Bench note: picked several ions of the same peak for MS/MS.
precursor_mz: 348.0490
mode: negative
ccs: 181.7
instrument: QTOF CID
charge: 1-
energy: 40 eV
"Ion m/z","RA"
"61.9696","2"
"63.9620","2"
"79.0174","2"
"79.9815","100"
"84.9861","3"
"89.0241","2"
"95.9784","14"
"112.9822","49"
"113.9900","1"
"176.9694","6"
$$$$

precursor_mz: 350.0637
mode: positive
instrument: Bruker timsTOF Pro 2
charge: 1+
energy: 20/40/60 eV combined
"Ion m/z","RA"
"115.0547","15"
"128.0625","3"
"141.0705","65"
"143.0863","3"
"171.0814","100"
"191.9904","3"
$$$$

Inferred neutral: 349.0563 from 348.0490 as [M-H]-; 349.0564 from 350.0637 as [M+H]+
1. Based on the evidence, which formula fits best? C15H15N3O3S2
2. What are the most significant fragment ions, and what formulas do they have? from the [M-H]- precursor, 95.9784 C3N2S-; 79.9815 H2NO2S-
3. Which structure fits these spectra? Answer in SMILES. COc1ccc2ccccc2c1CNc1ncc(S(N)(=O)=O)s1
